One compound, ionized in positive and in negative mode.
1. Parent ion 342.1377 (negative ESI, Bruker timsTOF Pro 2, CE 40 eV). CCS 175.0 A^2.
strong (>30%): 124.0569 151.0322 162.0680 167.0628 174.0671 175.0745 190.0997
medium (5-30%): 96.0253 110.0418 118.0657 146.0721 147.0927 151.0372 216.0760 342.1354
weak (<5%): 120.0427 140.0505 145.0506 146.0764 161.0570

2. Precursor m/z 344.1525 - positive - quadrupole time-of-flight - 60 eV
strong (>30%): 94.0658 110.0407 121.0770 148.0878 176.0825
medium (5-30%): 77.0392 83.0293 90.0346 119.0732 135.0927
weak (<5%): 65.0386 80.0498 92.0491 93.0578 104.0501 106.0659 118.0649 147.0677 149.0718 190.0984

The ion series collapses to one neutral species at 343.1450 from 342.1377 as [M-H]-, 343.1452 from 344.1525 as [M+H]+.
{"formula": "C17H18FN5O2", "fragments": "from the [M-H]- precursor, 216.0760 C11H10N3O2-, 174.0671 C9H8N3O-, 167.0628 C8H8FN2O-, 151.0322 C7H4FN2O-, 110.0418 C6H5FN-", "smiles": "c1cc(CNC(=O)CCc2c(C)nc3cc(O)nn3c2C)ncc1F"}
